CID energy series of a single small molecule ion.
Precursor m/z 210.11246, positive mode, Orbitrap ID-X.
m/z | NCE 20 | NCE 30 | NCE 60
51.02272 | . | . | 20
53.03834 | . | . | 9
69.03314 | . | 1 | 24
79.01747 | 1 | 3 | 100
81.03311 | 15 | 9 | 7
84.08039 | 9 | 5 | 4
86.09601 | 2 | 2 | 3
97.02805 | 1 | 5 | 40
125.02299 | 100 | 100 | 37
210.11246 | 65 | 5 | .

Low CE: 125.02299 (C6H5O3+) most intense. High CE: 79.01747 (C5H3O+) most intense.
adduct	[M+H]+
fragments	125.02299 C6H5O3+; 97.02805 C5H5O2+; 81.03311 C5H5O+; 79.01747 C5H3O+; 69.03314 C4H5O+; 51.02272 C4H3+
formula	C11H15NO3
smiles	O=C(O)c1ccc(CN2CCCCC2)o1
